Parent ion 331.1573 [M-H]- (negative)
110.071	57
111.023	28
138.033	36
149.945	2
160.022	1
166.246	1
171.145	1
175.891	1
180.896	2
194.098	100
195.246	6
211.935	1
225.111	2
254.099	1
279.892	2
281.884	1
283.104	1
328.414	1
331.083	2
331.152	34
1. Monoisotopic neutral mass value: 332.1649
2. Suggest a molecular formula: C17H21FN4O2
3. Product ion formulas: 194.098 C11H13FNO-, 110.071 C5H8N3-
4. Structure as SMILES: Cc1cc(NC(=O)NC2CC(C)(C)Oc3cc(F)ccc32)n(C)n1
5. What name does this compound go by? 3-(1,3-dimethyl-1H-pyrazol-5-yl)-1-(7-fluoro-2,2-dimethyl-3,4-dihydro-2H-1-benzopyran-4-yl)urea
6. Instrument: Bruker timsTOF Pro 2
7. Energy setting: 20 eV
8. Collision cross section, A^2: 196.5
